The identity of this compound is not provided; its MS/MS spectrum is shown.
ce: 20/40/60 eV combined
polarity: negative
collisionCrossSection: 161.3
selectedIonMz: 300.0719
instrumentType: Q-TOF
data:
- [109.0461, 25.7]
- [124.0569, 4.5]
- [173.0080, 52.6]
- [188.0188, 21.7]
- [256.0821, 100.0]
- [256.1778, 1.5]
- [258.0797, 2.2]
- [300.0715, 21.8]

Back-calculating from [M-H]-, 300.0719 + 1.0073 yields a neutral mass of 301.0792 Da.
43 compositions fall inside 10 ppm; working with C13H16FNO4S (+2.6 ppm; RDBE 6).
Fragment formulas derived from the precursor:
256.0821 C12H15FNO2S-, loss of carbon dioxide (CO2)
188.0188 C7H7FNO2S-, loss of C6H8O2
173.0080 C7H6FO2S-, loss of C6H9NO2
109.0461 C7H6F-, loss of C6H9NO4S
Fragment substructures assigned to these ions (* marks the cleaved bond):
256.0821 *C1(C)CCN(S(=O)(=O)c2ccc(F)c(C)c2)C1
188.0188 *N(*)S(=O)(=O)c1ccc(F)c(C)c1
173.0080 *S(=O)(=O)c1ccc(F)c(C)c1
109.0461 *c1ccc(F)c(C)c1
So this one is 1-(4-fluoro-3-methylbenzenesulfonyl)-3-methylpyrrolidine-3-carboxylic acid, C13H16FNO4S, with SMILES C(=O)(O)C1(C)CCN(S(=O)(=O)c2ccc(F)c(C)c2)C1.
